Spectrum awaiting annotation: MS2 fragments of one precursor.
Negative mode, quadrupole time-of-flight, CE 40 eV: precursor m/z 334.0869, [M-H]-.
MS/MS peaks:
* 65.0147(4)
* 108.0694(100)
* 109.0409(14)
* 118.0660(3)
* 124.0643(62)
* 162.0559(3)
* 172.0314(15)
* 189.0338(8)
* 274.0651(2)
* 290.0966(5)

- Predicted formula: C15H17N3O4S
- Structure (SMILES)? CC(C)c1nc(S(=O)(=O)N2CCc3cccc(C(=O)O)c32)c[nH]1
- Name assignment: 1-{[2-(propan-2-yl)-1H-imidazol-4-yl]sulfonyl}-2,3-dihydro-1H-indole-7-carboxylic acid
